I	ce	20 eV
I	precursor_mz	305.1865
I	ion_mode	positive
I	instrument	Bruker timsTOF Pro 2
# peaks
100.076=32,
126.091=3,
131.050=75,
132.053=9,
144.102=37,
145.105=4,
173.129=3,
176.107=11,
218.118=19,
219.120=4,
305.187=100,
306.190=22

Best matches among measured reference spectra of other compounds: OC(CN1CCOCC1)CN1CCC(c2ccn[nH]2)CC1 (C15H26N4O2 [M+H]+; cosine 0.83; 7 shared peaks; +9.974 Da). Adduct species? [M+H]+. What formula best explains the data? C17H24N2O3. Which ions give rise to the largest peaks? 218.118 C13H16NO2+, 176.107 C11H14NO+, 144.102 C7H14NO2+, 131.050 C9H7O+, 100.076 C5H10NO+. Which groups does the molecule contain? alcohol, tertiary amine, benzene ring, morpholine, furan. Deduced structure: CN(Cc1coc2ccccc12)CC(O)CN1CCOCC1.
